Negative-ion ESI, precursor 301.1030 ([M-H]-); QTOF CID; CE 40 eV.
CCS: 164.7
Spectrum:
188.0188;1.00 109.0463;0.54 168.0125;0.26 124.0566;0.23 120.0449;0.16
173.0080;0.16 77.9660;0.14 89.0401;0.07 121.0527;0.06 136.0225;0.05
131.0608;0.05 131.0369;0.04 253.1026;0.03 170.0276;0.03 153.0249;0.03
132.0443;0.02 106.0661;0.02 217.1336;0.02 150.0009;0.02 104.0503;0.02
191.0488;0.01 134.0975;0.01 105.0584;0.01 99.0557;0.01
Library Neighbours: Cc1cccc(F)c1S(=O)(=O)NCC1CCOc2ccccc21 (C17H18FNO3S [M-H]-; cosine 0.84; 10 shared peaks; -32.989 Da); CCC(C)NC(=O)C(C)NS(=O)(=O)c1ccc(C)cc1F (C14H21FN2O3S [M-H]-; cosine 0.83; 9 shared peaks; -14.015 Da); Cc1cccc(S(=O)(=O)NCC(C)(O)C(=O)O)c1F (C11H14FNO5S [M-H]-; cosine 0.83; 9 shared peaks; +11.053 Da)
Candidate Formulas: C13H19FN2O3S (+0.8 ppm), C8H15ClN10O (-5.3 ppm), C10H21Cl2FN4O (+8.7 ppm), C9H21ClFN4O2P (+9.3 ppm); 50 CHNOPSFCl formulas within 10 ppm
Formula: C13H19FN2O3S
Name: 2-ethyl-2-(2-fluoro-6-methylbenzenesulfonamido)butanamide
Smiles: CCC(CC)(NS(=O)(=O)c1c(C)cccc1F)C(N)=O
